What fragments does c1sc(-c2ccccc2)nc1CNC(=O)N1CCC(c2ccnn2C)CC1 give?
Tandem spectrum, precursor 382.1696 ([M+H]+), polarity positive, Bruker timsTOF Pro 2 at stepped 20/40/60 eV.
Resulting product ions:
big peaks: 174.038 [C10H8NS+] 217.044 [C11H9N2OS+] 166.135 [C9H16N3+]
mid-size peaks: 382.170 [C20H24N5OS+] 192.114 [C10H14N3O+] 104.050 [C7H6N+] 70.996 95.061 [C5H7N2+] 164.082 [C8H10N3O+] 149.108 [C9H13N2+]
small peaks: 121.077 [C7H9N2+] 84.081 [C5H10N+]
CCS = 197.6
